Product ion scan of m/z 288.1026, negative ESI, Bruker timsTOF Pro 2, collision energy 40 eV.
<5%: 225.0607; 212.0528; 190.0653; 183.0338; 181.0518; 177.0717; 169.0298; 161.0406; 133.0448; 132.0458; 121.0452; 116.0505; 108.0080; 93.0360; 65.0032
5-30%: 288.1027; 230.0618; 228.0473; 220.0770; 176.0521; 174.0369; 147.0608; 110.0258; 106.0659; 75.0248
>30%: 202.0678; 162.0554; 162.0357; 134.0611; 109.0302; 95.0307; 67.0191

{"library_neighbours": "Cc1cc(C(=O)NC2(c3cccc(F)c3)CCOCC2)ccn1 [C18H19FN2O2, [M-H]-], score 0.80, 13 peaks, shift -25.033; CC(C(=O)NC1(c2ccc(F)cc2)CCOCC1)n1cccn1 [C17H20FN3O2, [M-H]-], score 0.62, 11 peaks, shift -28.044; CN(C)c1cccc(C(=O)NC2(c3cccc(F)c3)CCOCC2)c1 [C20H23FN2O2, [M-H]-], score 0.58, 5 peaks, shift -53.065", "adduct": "[M-H]-", "formula": "C16H16FNO3", "precursor_ion": "C16H15FNO3-", "smiles": "O=C(NC1(c2cccc(F)c2)CCOCC1)c1ccoc1"}
